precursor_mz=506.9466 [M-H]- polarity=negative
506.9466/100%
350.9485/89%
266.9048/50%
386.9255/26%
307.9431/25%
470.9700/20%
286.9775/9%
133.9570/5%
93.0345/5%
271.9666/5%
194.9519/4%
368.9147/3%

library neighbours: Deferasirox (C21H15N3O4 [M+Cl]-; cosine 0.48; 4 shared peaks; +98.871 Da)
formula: C22H12Cl4N2O4
neutral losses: ClH (hydrogen chloride) to 470.9700
name: Marinopyrrole A
smiles: c1ccc(O)c(C(=O)c2[nH]c(Cl)c(Cl)c2-n2c(C(=O)c3ccccc3O)cc(Cl)c2Cl)c1
main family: Streptomycetaceae
instrument: Orbitrap ID-X, MSn scans merged into one pseudo-MS2
collision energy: NCE 20/30/40/60 merged
